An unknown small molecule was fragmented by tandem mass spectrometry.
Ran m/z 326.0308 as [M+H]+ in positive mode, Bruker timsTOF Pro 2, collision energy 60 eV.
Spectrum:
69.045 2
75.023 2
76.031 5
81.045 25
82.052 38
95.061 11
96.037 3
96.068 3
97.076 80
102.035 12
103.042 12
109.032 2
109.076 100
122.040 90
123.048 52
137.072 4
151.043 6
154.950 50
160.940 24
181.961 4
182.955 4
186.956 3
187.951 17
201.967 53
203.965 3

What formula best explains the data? C13H13BrFN3O. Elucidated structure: CCc1nccn1CC(=O)Nc1ccc(Br)cc1F.
